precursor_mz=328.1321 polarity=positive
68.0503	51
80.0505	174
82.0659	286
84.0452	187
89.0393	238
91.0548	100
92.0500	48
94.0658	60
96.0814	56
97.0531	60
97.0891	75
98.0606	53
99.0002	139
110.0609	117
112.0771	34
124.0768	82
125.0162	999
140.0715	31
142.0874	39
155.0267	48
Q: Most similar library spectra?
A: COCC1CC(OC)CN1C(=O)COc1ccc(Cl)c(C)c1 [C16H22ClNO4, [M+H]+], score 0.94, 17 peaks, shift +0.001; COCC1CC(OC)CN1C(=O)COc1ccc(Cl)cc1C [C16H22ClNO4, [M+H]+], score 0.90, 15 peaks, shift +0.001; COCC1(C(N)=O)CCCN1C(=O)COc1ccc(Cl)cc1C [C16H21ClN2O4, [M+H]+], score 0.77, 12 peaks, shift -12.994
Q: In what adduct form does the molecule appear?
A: [M+H]+
Q: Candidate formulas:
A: C15H22FN3S2 (+2.8 ppm), C16H22ClNO4 (+3.3 ppm), C17H17N3O4 (+8.9 ppm); 51 CHNOPSFCl formulas within 10 ppm
Q: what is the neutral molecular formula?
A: C16H22ClNO4
Q: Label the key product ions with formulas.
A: 125.0162 C7H6Cl+, 89.0393 C7H5+, 84.0452 C4H6NO+, 82.0659 C5H8N+, 80.0505 C5H6N+
Q: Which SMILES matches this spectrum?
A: O(CC(=O)N1CC(OC)CC1COC)c1cccc(Cl)c1C
Q: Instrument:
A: Bruker timsTOF Pro 2
Q: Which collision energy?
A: 60 eV
Q: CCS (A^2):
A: 174.9
